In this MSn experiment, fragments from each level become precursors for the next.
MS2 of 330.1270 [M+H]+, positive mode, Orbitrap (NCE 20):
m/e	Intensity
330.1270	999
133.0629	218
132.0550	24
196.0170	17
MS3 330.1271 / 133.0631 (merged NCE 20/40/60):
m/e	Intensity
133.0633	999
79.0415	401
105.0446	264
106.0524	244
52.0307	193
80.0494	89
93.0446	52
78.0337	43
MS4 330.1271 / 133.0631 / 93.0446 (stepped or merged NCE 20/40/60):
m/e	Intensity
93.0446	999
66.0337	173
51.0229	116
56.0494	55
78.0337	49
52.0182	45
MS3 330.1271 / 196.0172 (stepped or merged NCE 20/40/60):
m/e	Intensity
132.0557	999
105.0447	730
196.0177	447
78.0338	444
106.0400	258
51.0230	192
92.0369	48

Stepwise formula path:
C17H20N3O2S+, minus C10H13O2S gives C7H7N3+, minus C2H2N gives C5H5N2+
C17H20N3O2S+, minus C10H14 gives C7H6N3O2S+
Which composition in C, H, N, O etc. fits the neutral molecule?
C17H19N3O2S
Q: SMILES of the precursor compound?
c1(C)c(C)cc(C)c(C)c1S(=O)(=O)Nc1ccn2nccc2c1
